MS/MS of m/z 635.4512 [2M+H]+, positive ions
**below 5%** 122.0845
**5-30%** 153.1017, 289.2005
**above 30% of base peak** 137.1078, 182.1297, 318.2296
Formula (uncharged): C17H27N5O
What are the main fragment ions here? 318.2296 C17H28N5O+, 182.1297 C9H16N3O+, 137.1078 C8H13N2+
So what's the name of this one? [(3-tert-butyl-1H-pyrazol-4-yl)methyl]({[(2R,3S)-2-(1-methyl-1H-pyrazol-5-yl)oxolan-3-yl]methyl})amine
Suggested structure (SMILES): Cn1nccc1C1OCCC1CNCc1c[nH]nc1C(C)(C)C
Instrument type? Bruker timsTOF Pro 2
Which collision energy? stepped 20/40/60 eV
CCS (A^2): 249.6
